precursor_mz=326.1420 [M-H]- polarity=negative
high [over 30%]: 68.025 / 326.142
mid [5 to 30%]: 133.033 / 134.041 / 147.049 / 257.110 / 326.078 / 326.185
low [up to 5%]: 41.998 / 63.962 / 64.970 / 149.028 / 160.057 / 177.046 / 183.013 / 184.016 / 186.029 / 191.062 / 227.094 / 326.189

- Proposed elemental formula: C17H18FN5O
- Which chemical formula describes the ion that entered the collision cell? C17H17FN5O-
- Fragment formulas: 134.041 C8H5FN-, 133.033 C8H4FN-, 68.025 C2H2N3-
- Informative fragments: 41.998 = cyanate
- Determine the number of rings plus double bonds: 11
- Structural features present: amide, benzene ring, indole, piperidine, aryl fluoride
- Elucidated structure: O=C(c1cc2cc(F)ccc2[nH]1)N1CCCC(Cn2ccnn2)C1
- MS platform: Orbitrap ID-X
- CE: NCE 20/45/60 merged
